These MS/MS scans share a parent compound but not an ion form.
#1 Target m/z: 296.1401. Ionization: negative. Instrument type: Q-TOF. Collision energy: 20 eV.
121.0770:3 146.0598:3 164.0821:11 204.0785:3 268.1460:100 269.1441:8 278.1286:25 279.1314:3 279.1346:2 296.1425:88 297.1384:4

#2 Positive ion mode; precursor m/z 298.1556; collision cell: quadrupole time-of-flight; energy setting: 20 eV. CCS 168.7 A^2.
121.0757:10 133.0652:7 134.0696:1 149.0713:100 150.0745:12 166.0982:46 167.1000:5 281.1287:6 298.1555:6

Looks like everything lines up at 297.1474 from 296.1401 as [M-H]-; 297.1483 from 298.1556 as [M+H]+ neutral.
Give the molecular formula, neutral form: C17H19N3O2
Give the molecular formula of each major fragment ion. from the [M+H]+ precursor, 281.1287 C17H17N2O2+, 166.0982 C8H12N3O+, 149.0713 C8H9N2O+, 133.0652 C9H9O+, 121.0757 C7H9N2+
Structure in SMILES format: Cn1cc(C(=O)NC2c3ccccc3CC2O)c(C2CC2)n1
